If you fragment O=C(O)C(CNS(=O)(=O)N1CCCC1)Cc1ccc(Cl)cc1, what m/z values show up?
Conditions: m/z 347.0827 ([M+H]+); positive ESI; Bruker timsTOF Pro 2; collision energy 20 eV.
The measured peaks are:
strong (>30%): 163.054 329.073 [C14H18ClN2O3S+]
medium (5-30%): 134.028 [C4H8NO2S+] 151.054 152.038 179.026 [C10H8ClO+]
weak (<5%): 70.066 [C4H8N+] 95.013 202.074 347.083 [C14H20ClN2O4S+]
